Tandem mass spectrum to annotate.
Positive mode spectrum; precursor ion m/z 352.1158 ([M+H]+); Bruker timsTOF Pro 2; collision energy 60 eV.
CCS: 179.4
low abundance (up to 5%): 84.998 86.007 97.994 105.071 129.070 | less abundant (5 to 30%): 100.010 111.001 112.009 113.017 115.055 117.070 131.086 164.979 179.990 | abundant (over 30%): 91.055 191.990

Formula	C16H21N3O2S2
Name	2-[2-(2-phenylethyl)piperidin-1-yl]-1,3-thiazole-5-sulfonamide
Smiles	NS(=O)(=O)c1cnc(N2CCCCC2CCc2ccccc2)s1
